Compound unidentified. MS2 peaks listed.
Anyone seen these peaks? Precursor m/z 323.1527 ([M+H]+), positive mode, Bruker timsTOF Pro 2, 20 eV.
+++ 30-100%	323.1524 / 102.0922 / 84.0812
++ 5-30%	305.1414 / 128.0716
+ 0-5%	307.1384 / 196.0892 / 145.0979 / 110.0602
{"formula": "C17H23ClN2O2", "smiles": "O=C(NC1CCC(c2cccc(Cl)c2)C1)N1CCC(O)CC1"}
